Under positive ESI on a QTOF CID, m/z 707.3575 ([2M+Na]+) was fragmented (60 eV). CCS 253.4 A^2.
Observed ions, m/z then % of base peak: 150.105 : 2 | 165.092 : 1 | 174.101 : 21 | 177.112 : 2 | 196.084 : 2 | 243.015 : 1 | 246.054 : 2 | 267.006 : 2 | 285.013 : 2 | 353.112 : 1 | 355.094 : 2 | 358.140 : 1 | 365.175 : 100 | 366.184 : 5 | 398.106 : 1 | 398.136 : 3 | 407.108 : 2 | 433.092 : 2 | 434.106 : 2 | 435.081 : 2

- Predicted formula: C19H23FN4O
- Key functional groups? urea; benzene ring; piperidine; pyrazole; aryl fluoride
- In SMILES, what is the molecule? O=C(NCC1(c2cccc(F)c2)CC1)N1CCCCC1c1cc[nH]n1
